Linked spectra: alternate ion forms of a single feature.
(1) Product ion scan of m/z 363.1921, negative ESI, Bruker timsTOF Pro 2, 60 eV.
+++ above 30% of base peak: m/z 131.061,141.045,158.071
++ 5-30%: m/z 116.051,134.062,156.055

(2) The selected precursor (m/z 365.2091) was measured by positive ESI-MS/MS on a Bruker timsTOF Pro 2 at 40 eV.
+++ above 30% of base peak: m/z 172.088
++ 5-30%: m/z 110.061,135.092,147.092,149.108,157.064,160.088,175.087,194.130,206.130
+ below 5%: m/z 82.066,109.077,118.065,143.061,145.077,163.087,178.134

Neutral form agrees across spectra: 364.1994 from 363.1921 as [M-H]-; 364.2018 from 365.2091 as [M+H]+.
- What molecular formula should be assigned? C20H24N6O
- Can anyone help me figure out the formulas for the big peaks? from the [M-H]- precursor, 158.071 C9H8N3-; 156.055 C9H6N3-; 141.045 C9H5N2-; 131.061 C8H7N2-; 116.051 C8H6N-
- Tentative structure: C1C(=O)N(C)C(c2cnn(C)c2C)C1CNc1ncnc2c(C)cccc12
